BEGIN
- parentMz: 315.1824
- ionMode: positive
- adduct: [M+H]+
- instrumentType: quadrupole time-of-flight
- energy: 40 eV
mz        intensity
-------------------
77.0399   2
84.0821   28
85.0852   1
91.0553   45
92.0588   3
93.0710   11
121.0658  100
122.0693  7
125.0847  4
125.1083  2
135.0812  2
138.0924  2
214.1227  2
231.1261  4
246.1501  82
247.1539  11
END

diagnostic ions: 91.0553 = benzyl/tropylium
formula: C17H22N4O2
groups: amide, methoxy, benzene ring, pyrrolidine
smiles: C(Cc1ccccc1OC)C(=O)N1CCCC1Cn1ccnn1
name: 3-(2-methoxyphenyl)-1-[(2S)-2-[(1H-1,2,3-triazol-1-yl)methyl]pyrrolidin-1-yl]propan-1-one
